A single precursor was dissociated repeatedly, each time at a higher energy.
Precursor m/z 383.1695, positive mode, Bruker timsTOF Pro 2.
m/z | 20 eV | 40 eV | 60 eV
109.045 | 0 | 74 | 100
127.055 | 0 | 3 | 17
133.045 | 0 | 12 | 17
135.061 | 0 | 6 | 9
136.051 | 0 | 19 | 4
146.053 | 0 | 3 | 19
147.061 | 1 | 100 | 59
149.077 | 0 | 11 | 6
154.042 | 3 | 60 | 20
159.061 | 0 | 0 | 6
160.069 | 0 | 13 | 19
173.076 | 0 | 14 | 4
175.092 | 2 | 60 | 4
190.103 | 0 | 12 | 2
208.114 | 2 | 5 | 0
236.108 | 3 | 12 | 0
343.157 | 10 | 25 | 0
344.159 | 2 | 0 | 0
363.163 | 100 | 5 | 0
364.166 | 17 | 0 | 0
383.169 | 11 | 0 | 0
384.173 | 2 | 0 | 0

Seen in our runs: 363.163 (C18H21F2N4O2+) tops the low-energy scan, 109.045 (C7H6F+) tops the high-energy scan.
How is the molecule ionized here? [M+H]+. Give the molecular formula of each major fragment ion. 363.163 C18H21F2N4O2+, 343.157 C18H20FN4O2+, 236.108 C13H15FNO2+, 175.092 C12H12F+, 173.076 C12H10F+, 154.042 C6H5FN3O+, 149.077 C10H10F+, 147.061 C10H8F+. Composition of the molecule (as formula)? C18H21F3N4O2. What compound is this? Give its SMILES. Cn1ncc(NC(=O)N2CCC(CO)(Cc3ccc(F)cc3)C2)c1C(F)F.
